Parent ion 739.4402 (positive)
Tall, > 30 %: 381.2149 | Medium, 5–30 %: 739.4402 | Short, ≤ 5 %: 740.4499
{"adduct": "[2M+Na]+", "formula": "C21H30N2O3", "fragments": "381.2149 C21H30N2NaO3+", "instrument": "Bruker timsTOF Pro 2", "collision_energy": "20 eV", "ccs": "277.4"}
